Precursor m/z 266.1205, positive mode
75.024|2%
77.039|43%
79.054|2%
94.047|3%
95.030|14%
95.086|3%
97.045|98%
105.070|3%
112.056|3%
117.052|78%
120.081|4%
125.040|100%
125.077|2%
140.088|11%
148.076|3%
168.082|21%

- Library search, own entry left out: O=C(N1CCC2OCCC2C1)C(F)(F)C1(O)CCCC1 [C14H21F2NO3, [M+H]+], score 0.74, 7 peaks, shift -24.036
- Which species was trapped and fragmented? [M+H]+
- what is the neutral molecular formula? C11H17F2NO4
- Compound: methyl (2S)-2-[2,2-difluoro-2-(1-hydroxycyclopentyl)acetamido]propanoate
- Compound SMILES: COC(=O)C(C)NC(=O)C(F)(F)C1(O)CCCC1
- Instrument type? Bruker timsTOF Pro 2
- Which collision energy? 40 eV
- Collision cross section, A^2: 153.6
